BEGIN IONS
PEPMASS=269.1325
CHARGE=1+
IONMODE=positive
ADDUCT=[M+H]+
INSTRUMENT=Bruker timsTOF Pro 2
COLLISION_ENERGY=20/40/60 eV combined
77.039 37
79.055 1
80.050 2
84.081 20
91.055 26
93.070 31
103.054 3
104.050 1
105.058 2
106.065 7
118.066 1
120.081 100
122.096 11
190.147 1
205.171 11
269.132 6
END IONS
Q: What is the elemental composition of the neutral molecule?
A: C13H20N2O2S
Q: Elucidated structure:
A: Cc1cc(C)cc(NS(=O)(=O)N2CCCCC2)c1
Q: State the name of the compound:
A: N-(3,5-dimethylphenyl)piperidine-1-sulfonamide
